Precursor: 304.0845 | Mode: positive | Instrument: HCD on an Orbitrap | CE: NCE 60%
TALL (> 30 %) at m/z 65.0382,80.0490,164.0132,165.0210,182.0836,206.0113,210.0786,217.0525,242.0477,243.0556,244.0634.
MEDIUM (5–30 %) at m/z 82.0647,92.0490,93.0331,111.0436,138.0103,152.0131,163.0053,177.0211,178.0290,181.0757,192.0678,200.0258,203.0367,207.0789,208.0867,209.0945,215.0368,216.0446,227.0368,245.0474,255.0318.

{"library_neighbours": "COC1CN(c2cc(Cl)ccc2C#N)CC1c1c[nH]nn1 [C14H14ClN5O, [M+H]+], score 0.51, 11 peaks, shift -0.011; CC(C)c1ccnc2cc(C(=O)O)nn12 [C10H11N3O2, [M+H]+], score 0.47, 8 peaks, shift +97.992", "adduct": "[M+H]+", "formula": "C15H14ClN3O2", "precursor_ion": "C15H15ClN3O2+", "rdbe": "10", "smiles": "COC(CNc1ncnc2ccc(Cl)cc12)c1ccco1", "name": "6-Chloro-N-[2-(furan-2-yl)-2-methoxyethyl]quinazolin-4-amine"}
